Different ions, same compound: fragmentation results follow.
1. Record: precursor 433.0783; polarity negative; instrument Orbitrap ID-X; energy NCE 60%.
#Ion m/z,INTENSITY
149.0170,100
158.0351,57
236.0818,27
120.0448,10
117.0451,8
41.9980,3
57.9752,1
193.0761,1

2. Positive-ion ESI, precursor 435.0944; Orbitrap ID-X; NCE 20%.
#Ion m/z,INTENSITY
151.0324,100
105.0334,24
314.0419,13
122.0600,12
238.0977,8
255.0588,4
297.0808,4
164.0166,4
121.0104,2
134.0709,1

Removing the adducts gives 434.0856 from 433.0783 as [M-H]-; 434.0871 from 435.0944 as [M+H]+.
- Proposed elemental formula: C22H18N4O2S2
- Fragmentation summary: from the [M-H]- precursor, 149.0170 C7H5N2S-; 120.0448 C7H6NO-
- Structural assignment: O=C(NC(=S)Nc1ccccc1NC(=S)NC(=O)c1ccccc1)c1ccccc1
